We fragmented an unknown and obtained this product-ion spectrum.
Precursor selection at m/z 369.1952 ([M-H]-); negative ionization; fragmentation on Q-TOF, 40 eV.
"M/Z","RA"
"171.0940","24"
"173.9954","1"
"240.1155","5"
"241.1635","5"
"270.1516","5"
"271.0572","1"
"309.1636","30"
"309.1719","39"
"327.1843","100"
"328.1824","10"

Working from [M-H]-: M = 369.1952 + 1.0073 = 370.2025 Da.
There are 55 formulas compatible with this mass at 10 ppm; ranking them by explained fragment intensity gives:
C20H26N4O3 +5.4 ppm, 99%
C10H24F2N10O3 +6.4 ppm, 99%
C17H27FN4O4 +2.3 ppm, 95%
C10H27FN10O2S +0.4 ppm, 94%
Result: C20H26N4O3 (+5.4 ppm, RDBE 10). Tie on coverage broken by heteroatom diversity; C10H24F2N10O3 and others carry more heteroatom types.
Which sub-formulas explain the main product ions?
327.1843 C18H23N4O2-, loss of ketene (C2H2O)
309.1719 C18H21N4O-, loss of C2H4O2
240.1155 C14H14N3O-, loss of C6H11NO2
171.0940 C11H11N2-, loss of C9H14N2O3
Structural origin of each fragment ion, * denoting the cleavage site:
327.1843 *N1CC(O)CC1C(=O)NC(C)c1ccc(-n2nc(C)cc2C)cc1
309.1719 *C1CC(C(=O)NC(C)c2ccc(-n3nc(C)cc3C)cc2)N(*)C1
240.1155 *C(=O)NC(C)c1ccc(-n2nc(C)cc2C)cc1
171.0940 *c1ccc(-n2nc(C)cc2C)cc1
Annotation: C(C)(=O)N1CC(O)CC1C(=O)NC(C)c1ccc(-n2nc(C)cc2C)cc1, C20H26N4O3
